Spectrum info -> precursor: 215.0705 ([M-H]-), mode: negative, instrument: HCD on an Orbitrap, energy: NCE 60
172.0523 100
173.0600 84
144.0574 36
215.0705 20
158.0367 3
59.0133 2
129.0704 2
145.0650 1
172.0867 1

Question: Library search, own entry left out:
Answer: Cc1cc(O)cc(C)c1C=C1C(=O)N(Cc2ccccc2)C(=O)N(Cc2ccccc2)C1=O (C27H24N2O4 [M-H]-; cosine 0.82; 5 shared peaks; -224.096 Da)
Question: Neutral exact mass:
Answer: 216.0786
Question: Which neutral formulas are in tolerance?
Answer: C8H13ClN4O (-0.1 ppm), C7H13N4O2P (+0.8 ppm), C11H14F2S (-3.0 ppm), C6H9FN6O2 (+3.1 ppm), C13H12O3 (-4.0 ppm); 6 CHNOPSFCl formulas within 5 ppm
Question: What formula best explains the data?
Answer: C13H12O3
Question: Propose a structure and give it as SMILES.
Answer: CC(=O)c1c(C)cc2cccc(O)c2c1O
Question: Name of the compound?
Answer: Nepodin
Question: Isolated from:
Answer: Rumex japonicus, Stypandra glauca, Rumex nepalensis, Dianella revoluta and others
